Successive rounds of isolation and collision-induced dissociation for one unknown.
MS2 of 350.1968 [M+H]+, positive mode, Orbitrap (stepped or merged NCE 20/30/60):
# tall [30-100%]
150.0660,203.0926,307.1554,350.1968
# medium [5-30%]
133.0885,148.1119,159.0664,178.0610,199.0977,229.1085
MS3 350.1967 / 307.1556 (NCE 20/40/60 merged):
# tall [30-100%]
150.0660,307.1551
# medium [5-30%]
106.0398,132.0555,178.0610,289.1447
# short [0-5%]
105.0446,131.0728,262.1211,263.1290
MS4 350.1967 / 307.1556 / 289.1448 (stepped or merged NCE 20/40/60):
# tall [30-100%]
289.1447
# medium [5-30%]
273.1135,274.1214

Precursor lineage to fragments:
C20H24N5O+, minus C2H5N gives C18H19N4O+, minus H2O gives C18H17N4+
1. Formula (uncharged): C20H23N5O
2. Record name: 1-(2,5-DIMETHYLPHENYL)-4-{7-METHYLPYRAZOLO[1,5-A]PYRIMIDINE-5-CARBONYL}PIPERAZINE
3. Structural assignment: Cc1ccc(C)c(N2CCN(C(=O)c3cc(C)n4nccc4n3)CC2)c1
